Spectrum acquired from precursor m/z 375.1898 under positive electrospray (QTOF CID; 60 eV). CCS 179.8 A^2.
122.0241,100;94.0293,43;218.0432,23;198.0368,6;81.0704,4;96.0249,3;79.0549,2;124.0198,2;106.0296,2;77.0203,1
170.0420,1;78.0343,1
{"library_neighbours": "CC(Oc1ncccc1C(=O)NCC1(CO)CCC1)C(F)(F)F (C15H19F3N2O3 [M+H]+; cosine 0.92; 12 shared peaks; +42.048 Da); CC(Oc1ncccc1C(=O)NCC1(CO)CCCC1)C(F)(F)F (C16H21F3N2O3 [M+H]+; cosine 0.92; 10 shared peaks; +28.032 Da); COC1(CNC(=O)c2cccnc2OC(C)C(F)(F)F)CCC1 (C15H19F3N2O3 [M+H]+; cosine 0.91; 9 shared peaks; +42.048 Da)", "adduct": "[M+H]+", "candidate_formulas": "C14H31ClN2O7 (+1.5 ppm), C18H25F3N2O3 (+2.1 ppm), C15H26N4O7 (+6.3 ppm), C18H31ClN2O2S (+8.1 ppm), C18H31FN2OS2 (-9.8 ppm); 76 CHNOPSFCl formulas within 10 ppm", "formula": "C18H25F3N2O3", "fragments": "218.0432 C9H7F3NO2+, 122.0241 C6H4NO2+, 81.0704 C6H9+", "smiles": "C(C)(Oc1ncccc1C(=O)NCC1(CCO)CCCCC1)C(F)(F)F", "name": "N-{[1-(2-hydroxyethyl)cyclohexyl]methyl}-2-[(1,1,1-trifluoropropan-2-yl)oxy]pyridine-3-carboxamide"}
